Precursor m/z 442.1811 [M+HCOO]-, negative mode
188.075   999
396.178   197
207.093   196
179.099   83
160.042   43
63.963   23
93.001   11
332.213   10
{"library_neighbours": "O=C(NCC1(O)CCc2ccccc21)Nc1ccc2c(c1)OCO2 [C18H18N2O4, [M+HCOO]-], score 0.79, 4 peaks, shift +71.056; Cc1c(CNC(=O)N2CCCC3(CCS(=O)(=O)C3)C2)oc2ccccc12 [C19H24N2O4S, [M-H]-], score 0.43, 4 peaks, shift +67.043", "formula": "C19H28FN3O3S", "smiles": "CN(C)Cc1cc(CNC(=O)N2CCCC3(CCS(=O)(=O)C3)C2)ccc1F", "instrument": "Bruker timsTOF Pro 2", "collision_energy": "40 eV", "ccs": "200.9"}
